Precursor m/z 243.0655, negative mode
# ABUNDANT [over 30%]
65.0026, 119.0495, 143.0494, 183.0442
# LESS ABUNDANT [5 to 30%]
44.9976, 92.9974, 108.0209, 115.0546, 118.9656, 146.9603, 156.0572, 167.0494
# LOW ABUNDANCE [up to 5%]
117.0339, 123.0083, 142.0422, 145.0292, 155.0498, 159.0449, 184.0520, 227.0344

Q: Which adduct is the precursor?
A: [M-H]-
Q: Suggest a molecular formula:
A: C14H12O4
Q: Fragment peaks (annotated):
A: 183.0442 C12H7O2-, 167.0494 C12H7O-, 123.0083 C6H3O3-, 119.0495 C8H7O-, 117.0339 C8H5O-, 108.0209 C6H4O2-, 92.9974 C5HO2-, 65.0026 C4HO-
Q: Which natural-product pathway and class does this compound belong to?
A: Shikimates and Phenylpropanoids / Styrylpyrones / Kavalactones and derivatives
Q: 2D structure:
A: o1c(C=Cc2ccc(O)cc2)cc(OC)cc1=O
Q: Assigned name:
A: 6-[2-(4-Hydroxyphenyl)ethenyl]-4-methoxypyran-2-one
Q: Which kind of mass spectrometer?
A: Orbitrap ID-X
Q: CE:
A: NCE 60
